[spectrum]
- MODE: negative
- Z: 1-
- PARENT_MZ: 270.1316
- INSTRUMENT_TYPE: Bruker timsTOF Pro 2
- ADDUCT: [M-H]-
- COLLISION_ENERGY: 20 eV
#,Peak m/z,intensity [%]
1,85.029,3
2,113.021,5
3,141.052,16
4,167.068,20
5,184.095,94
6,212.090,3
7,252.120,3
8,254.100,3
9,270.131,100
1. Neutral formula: C14H19F2NO2
2. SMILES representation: CC(CCc1ccc(F)c(F)c1)NC(=O)C(C)(C)O
